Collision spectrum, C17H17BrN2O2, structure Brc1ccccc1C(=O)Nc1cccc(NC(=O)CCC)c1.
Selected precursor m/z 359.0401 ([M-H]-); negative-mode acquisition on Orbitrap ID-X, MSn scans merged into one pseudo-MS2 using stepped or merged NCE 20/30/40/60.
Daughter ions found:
| m/z | rel. int. |
|---|---|
| 41.998 | 22 |
| 78.918 | 82 |
| 133.041 | 58 |
| 203.082 | 100 |
| 359.038 | 41 |
